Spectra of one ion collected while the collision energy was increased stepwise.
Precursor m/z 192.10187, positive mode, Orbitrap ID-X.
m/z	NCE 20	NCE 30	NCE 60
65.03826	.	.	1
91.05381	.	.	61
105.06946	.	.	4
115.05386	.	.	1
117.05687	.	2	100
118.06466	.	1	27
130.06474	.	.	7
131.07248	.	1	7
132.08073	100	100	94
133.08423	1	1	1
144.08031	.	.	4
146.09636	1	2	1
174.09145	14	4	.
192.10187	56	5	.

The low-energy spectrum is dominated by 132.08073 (C9H10N+), the high-energy spectrum by 117.05687 (C8H7N+).
Question: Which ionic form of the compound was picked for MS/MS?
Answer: [M+H]+
Question: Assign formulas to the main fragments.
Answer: 174.09145 C11H12NO+; 132.08073 C9H10N+; 118.06466 C8H8N+; 117.05687 C8H7N+; 91.05381 C7H7+
Question: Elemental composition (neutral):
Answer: C11H13NO2
Question: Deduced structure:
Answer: CN1CC(CC(=O)O)c2ccccc21
